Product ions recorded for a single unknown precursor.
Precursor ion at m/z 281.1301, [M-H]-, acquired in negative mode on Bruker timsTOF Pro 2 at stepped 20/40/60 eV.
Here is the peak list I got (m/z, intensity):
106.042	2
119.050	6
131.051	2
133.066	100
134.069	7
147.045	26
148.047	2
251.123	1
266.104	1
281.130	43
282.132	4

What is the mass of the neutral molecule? 282.1368. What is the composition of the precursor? C17H17N2O2-. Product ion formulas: 147.045 C9H7O2-; 133.066 C9H9O-; 119.050 C8H7O-. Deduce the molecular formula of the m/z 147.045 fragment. C9H7O2-. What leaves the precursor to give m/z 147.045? C8H10N2. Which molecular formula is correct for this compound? C17H18N2O2. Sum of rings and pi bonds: 10. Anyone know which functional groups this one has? amide; benzene ring; pyridine. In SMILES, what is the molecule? CC(NC(=O)C1COc2ccccc2C1)c1ccncc1. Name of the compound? N-[1-(pyridin-4-yl)ethyl]-3,4-dihydro-2H-1-benzopyran-3-carboxamide.
